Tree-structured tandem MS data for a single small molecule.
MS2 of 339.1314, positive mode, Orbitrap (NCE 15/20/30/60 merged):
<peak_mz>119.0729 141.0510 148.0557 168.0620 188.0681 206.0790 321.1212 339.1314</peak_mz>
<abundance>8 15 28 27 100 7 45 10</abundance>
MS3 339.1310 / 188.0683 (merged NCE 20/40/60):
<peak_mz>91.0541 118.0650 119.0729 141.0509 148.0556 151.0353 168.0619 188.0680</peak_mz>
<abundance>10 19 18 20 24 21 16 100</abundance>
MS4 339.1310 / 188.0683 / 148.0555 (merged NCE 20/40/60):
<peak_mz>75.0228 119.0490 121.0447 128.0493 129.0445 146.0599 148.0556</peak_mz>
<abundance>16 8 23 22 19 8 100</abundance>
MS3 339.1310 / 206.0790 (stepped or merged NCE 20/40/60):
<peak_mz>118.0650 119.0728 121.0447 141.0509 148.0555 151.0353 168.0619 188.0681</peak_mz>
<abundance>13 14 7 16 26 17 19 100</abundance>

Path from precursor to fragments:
C17H18F3N2O2+, minus C8H9NO2 gives C9H9F3N+, minus F2H2 gives C9H7FN+
C17H18F3N2O2+, minus C8H7NO gives C9H11F3NO+
Adduct: [M+H]+
Formula: C17H17F3N2O2
Smiles: Cc1ccc(NC(=O)NCC(O)c2ccc(C(F)(F)F)cc2)cc1
